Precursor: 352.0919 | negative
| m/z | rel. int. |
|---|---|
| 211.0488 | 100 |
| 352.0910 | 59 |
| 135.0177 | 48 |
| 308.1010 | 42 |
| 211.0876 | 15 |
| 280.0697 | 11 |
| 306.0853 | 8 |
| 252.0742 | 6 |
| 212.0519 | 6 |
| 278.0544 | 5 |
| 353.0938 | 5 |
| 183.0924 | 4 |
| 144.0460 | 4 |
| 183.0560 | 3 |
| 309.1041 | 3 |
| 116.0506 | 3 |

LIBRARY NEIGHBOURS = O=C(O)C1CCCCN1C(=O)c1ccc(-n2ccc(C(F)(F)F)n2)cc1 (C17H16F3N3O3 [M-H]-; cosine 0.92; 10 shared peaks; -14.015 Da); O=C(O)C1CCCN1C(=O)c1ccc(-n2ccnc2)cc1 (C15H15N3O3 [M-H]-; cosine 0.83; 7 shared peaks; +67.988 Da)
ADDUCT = [M-H]-
FORMULA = C16H14F3N3O3
SMILES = O=C(O)C1CCCN1C(=O)c1ccc(-n2ccc(C(F)(F)F)n2)cc1
INSTRUMENT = Bruker timsTOF Pro 2
COLLISION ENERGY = stepped 20/40/60 eV
CCS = 187.3
